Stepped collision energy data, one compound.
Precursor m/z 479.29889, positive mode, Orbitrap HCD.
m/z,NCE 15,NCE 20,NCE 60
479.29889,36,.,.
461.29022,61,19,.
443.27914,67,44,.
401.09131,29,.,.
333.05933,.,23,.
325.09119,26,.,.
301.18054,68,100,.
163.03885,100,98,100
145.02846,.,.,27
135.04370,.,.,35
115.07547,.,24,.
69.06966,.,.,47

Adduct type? [M+H-H2O]+
List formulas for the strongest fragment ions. 461.29022 C27H41O6+; 443.27914 C27H39O5+; 301.18054 C19H25O3+; 135.04370 C8H7O2+; 115.07547 C6H11O2+; 69.06966 C5H9+
Q: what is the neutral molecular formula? C27H44O8
2D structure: CC(O)(CO)CCC(O)C(C)(O)C1CCC2(O)C3=CC(=O)C4CC(O)C(O)CC4(C)C3CCC12C
